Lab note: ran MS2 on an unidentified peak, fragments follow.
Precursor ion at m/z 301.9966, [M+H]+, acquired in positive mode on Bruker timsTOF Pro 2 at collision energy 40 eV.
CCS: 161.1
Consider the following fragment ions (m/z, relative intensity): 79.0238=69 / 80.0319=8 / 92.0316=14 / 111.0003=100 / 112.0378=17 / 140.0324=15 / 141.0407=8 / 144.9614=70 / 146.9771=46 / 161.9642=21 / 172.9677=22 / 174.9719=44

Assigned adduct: [M+H]+. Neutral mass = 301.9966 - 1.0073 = 300.9893 Da.
Elemental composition C10H8Cl2F3NO2 (+3.0 ppm, RDBE 5), picked from 56 formulas within 10 ppm.
Annotated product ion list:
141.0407 C4H6F3NO+, loss of C6H3Cl2O
140.0324 C4H5F3NO+, loss of C6H4Cl2O
112.0378 C3H5F3N+, loss of C7H4Cl2O2
92.0316 C3H4F2N+, loss of C7H5Cl2FO2
79.0238 C2H3F2N+, loss of C8H6Cl2FO2
Substructures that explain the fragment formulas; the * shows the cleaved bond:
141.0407 *CC(=O)NCC(F)(F)F
140.0324 *CC(=O)NCC(F)(F)F
Annotation: O=C(COc1cc(Cl)ccc1Cl)NCC(F)(F)F, C10H8Cl2F3NO2
